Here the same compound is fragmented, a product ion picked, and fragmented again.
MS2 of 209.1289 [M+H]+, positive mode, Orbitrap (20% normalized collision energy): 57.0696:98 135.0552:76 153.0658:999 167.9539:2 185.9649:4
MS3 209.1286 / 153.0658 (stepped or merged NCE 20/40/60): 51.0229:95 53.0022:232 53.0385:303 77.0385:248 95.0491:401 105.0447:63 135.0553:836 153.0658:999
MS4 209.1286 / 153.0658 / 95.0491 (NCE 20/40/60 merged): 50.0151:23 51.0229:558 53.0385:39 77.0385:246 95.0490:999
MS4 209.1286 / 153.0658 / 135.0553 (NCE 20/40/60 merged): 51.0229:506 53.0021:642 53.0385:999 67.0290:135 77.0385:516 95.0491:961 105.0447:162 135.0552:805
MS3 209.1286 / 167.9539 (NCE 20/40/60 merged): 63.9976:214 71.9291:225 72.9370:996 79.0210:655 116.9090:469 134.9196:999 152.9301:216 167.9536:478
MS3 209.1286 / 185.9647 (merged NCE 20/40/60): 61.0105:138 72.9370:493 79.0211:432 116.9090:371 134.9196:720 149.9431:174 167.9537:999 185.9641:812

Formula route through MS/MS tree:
C11H17N2O2+, minus C4H8 gives C7H9N2O2+, minus CH2N2O gives C6H7O+
C11H17N2O2+, minus C4H8 gives C7H9N2O2+, minus H2O gives C7H7N2O+
Formula: C11H16N2O2
Smiles: CC(C)(C)n1nc(C(=O)O)cc1C1CC1
